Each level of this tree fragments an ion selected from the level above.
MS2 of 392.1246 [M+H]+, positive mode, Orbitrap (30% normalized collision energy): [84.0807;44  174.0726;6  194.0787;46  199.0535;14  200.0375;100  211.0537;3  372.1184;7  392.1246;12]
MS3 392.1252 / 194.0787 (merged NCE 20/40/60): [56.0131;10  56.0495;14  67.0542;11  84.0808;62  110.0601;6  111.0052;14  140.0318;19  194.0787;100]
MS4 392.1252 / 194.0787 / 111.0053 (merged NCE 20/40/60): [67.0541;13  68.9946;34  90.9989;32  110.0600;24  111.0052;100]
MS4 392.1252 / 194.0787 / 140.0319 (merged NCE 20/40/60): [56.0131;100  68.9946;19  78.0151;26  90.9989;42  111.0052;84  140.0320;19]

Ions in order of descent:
C16H21F3N3O3S+, minus C8H10N2O2S gives C8H11F3NO+, minus C5H9N gives C3H2F3O+
C16H21F3N3O3S+, minus C8H10N2O2S gives C8H11F3NO+, minus C4H6 gives C4H5F3NO+
Molecular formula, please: C16H20F3N3O3S
Suggested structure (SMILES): O=C(NC1CCN(C(=O)CC(F)(F)F)CC1)c1csc(C2CCCO2)n1
